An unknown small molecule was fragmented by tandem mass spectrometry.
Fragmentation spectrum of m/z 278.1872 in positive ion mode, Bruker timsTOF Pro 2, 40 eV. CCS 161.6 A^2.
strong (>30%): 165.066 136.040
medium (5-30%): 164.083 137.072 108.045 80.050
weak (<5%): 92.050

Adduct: [M+H]+
Formula: C15H23N3O2
Smiles: Cc1nn(C)c(=O)c(C(=O)N2CCC(C)CC2C)c1C
